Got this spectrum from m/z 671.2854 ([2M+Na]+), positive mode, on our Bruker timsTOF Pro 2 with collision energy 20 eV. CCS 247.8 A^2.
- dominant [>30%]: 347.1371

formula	C19H20N2O3
